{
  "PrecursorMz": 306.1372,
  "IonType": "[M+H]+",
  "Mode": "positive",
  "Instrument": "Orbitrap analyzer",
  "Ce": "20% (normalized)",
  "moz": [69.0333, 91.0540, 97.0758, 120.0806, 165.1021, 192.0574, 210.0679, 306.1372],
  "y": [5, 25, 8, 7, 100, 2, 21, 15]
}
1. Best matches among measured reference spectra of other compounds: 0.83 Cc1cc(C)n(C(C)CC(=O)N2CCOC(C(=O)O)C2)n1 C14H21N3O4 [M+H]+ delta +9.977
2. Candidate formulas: C16H20ClN3O (+1.4 ppm), C12H21FN3O3P (-1.7 ppm), C13H21ClFN3O2 (-2.3 ppm), C14H16FN5O2 (+3.7 ppm); 14 CHNOPSFCl formulas within 5 ppm
3. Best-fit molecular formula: C16H20ClN3O
4. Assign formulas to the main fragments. 210.0679 C11H13ClNO+; 165.1021 C9H13N2O+; 120.0806 C8H10N+; 97.0758 C5H9N2+; 91.0540 C7H7+; 69.0333 C4H5O+
5. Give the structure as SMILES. Cc1cc(C)n(CC(C)C(=O)Nc2cc(Cl)ccc2C)n1
6. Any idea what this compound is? N-(5-chloro-2-methylphenyl)-3-(3,5-dimethyl-1H-pyrazol-1-yl)-2-methylpropanamide
